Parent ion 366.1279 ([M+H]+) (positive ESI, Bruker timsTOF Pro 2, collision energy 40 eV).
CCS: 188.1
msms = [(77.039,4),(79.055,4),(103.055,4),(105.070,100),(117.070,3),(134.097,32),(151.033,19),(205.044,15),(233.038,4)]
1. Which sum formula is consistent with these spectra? C20H19N3O2S
2. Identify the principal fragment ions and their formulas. 205.044 C10H9N2OS+, 151.033 C7H7N2S+, 134.097 C9H12N+, 117.070 C9H9+, 105.070 C8H9+, 103.055 C8H7+, 79.055 C6H7+, 77.039 C6H5+
3. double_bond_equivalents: 13
4. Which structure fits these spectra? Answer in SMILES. O=C(Nc1ccc2scnc2c1)C1CC(=O)N(CCc2ccccc2)C1
